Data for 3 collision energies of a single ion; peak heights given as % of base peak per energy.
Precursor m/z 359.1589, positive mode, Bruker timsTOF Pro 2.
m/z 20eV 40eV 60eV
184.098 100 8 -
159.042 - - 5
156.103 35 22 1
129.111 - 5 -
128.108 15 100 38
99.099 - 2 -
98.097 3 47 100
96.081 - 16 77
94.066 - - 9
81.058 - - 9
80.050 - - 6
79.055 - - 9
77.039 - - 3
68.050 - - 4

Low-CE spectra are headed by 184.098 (C9H14NO3+); high-CE spectra are headed by 98.097 (C6H12N+).
{"adduct": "[M+H]+", "fragments": "184.098 C9H14NO3+; 156.103 C8H14NO2+; 128.108 C7H14NO+; 98.097 C6H12N+; 96.081 C6H10N+", "formula": "C17H21F3N2O3", "smiles": "O=C1C(OC)CCCCN1CC(=O)NCCc1ccc(F)c(F)c1F"}
